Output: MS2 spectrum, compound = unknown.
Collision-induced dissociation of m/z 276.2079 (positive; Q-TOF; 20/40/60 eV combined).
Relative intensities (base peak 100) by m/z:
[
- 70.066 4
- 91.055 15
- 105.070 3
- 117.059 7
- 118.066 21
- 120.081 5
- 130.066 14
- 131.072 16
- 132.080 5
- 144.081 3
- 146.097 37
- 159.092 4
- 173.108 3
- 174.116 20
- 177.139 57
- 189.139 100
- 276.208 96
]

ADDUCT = [M+H]+
NEUTRAL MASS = 275.1998
PRECURSOR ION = C16H26N3O+
FORMULA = C16H25N3O
RDBE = 6
GROUPS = amide, tertiary amine, aniline nitrogen, benzene ring, piperazine
SMILES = c1(N2CCN(C)CC2)ccccc1CNC(=O)CCC
